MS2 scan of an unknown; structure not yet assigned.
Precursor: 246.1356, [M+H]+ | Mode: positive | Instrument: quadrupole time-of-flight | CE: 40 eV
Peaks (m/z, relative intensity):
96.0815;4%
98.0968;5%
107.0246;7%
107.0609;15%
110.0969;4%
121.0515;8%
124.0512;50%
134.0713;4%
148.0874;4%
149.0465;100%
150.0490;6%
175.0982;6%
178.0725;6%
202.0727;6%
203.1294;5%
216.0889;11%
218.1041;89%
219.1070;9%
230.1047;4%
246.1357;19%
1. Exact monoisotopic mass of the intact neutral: 245.1277
2. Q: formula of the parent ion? C12H16N5O+
3. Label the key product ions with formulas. 218.1041 C10H12N5O+, 216.0889 C10H10N5O+, 178.0725 C7H8N5O+, 149.0465 C6H5N4O+, 121.0515 C5H5N4+
4. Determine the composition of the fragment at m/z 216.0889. C10H10N5O+
5. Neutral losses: C2H4 (ethylene) to 218.1041
6. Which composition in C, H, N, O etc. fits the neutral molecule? C12H15N5O
7. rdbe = 8
8. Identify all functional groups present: piperidine; pyrazole; pyrimidine
9. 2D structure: n1c(N2CCCC3CC32)[nH]c(=O)c2cnn(C)c12
10. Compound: 6-{2-azabicyclo[4.1.0]heptan-2-yl}-1-methyl-1H,4H,5H-pyrazolo[3,4-d]pyrimidin-4-one
